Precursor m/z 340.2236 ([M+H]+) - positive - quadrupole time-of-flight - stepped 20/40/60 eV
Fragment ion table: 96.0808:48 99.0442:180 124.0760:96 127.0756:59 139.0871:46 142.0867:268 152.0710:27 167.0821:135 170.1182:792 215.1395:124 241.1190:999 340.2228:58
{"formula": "C17H29N3O4", "smiles": "CCOC(=O)C1CCCN(CC(=O)NC(=O)NC2CCCCC2)C1"}
